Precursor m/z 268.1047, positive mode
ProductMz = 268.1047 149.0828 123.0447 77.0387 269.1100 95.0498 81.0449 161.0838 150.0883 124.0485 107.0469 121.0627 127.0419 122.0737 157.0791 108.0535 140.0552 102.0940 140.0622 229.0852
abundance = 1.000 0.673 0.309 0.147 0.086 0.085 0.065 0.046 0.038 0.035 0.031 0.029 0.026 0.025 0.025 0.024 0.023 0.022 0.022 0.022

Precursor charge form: [M+Na]+. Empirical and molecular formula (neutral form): C13H15N3O2. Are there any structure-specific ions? 77.0387 = phenyl. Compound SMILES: C(C(=O)NCc1ccc(OC)cc1)n1cccn1. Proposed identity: N-[(4-methoxyphenyl)methyl]-2-(1H-pyrazol-1-yl)acetamide. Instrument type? Bruker timsTOF Pro 2. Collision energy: 20/40/60 eV combined. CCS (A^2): 157.3.
